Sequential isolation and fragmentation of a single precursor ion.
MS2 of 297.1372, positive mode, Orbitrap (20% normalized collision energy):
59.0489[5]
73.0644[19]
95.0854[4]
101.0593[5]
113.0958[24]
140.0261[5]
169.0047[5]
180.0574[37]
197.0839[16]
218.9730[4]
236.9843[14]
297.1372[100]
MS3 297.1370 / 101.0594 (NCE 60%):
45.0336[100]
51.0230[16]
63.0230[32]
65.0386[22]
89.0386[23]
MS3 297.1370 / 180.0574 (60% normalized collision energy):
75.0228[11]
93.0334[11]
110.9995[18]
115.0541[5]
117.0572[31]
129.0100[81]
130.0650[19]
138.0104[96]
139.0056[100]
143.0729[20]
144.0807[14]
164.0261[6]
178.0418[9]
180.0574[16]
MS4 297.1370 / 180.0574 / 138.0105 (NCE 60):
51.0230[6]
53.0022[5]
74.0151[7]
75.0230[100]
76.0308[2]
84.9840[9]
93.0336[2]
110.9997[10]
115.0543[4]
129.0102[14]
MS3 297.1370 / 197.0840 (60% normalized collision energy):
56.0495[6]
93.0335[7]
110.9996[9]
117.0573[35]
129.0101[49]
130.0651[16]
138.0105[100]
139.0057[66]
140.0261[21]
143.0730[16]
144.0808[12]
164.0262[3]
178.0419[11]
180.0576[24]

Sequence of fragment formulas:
C15H22ClN2O2+, minus C10H13ClN2 gives C5H9O2+
C15H22ClN2O2+, minus C5H11NO2 gives C10H11ClN+, minus C3H6 gives C7H5ClN+
C15H22ClN2O2+, minus C5H8O2 gives C10H14ClN2+
{"adduct": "[M+H]+", "formula": "C15H21ClN2O2", "smiles": "COCC(C)C(=O)NC1CCN(c2ccc(Cl)cc2)C1"}
